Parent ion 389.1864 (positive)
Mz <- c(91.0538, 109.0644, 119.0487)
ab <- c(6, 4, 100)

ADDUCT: [M+H]+
NEUTRAL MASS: 388.1787
FORMULA: C24H24N2O3
FRAGMENTS: 119.0487 C8H7O+, 109.0644 C7H9O+, 91.0538 C7H7+
DIAGNOSTIC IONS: 91.0538 = benzyl/tropylium
SMILES: COc1ccc(NC(=O)C(Cc2ccccc2)NC(=O)c2ccc(C)cc2)cc1
INSTRUMENT: Orbitrap ID-X
COLLISION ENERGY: 60% (normalized)
